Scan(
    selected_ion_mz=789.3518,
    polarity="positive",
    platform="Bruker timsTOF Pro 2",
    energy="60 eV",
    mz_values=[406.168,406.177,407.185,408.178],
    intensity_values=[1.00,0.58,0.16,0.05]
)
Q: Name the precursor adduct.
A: [2M+Na]+
Q: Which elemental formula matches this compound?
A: C19H24F3N3O2
